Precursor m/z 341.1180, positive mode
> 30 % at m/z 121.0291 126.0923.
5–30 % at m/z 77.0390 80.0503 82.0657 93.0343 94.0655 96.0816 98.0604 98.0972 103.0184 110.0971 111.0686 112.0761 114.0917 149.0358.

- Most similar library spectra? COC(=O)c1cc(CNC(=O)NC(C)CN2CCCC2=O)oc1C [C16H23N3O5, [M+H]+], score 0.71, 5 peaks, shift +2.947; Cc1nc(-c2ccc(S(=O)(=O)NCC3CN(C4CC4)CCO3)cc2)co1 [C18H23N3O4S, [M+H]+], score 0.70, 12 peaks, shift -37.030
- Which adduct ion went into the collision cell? [M+H]+
- Formula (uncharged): C15H20N2O5S
- Any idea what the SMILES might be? O=C(O)c1ccc(S(=O)(=O)NCC2CN(C3CC3)CCO2)cc1
- MS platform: Bruker timsTOF Pro 2
- Which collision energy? 60 eV
- CCS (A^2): 184.5
